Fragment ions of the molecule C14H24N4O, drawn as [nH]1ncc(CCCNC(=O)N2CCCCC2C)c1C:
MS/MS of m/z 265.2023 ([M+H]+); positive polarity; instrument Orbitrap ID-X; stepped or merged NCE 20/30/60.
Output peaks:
55.054(52) 83.085(10) 95.060(8) 98.096(6) 100.112(100) 126.091(70) 166.097(3) 265.202(11)
